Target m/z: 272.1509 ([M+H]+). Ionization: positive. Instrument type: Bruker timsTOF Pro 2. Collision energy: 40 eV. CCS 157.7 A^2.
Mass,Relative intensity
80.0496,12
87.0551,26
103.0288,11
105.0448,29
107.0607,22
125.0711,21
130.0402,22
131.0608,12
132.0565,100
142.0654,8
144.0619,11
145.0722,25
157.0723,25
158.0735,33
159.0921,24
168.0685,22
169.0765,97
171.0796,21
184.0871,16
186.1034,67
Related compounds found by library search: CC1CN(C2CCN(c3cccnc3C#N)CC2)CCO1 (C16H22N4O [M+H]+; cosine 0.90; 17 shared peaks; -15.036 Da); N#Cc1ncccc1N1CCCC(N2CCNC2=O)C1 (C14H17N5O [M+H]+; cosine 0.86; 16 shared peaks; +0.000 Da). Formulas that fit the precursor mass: C14H17N5O (+1.2 ppm), C12H22N3O2P (-4.9 ppm), C7H22N5O4P (+9.9 ppm); 15 CHNOPSFCl formulas within 10 ppm. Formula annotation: C14H17N5O. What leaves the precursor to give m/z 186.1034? C3H6N2O. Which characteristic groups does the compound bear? nitrile; urea; pyridine; piperidine. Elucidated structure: N1(c2cccnc2C#N)CCC(N2CCNC2=O)CC1.
